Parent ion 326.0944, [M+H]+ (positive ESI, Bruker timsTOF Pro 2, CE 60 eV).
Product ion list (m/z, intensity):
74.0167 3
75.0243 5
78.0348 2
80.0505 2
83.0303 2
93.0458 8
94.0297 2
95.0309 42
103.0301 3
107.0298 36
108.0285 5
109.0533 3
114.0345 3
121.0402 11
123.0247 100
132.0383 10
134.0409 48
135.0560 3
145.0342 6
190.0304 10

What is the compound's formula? C17H12FN3O3. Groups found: amide, benzene ring, pyridine, aryl fluoride. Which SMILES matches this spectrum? O=C(c1cc(-c2ccccc2F)on1)N1CCOc2ncccc21.
